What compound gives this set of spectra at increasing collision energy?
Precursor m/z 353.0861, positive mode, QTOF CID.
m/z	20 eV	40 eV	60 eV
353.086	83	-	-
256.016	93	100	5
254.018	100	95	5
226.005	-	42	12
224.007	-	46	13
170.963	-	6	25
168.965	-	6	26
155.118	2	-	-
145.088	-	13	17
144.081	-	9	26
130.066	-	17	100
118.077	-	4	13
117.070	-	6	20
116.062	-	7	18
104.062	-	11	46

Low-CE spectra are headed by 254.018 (C11H13BrNO+); high-CE spectra are headed by 130.066 (C9H8N+).
ADDUCT	[M+H]+
FRAGMENTS	254.018 C11H13BrNO+, 224.007 C10H11BrN+, 168.965 C7H6Br+, 145.088 C10H11N+, 144.081 C10H10N+, 130.066 C9H8N+, 118.077 C9H10+, 117.070 C9H9+
FORMULA	C16H21BrN2O2
SMILES	O=C(CCN1CCOC(c2cccc(Br)c2)C1)NC1CC1
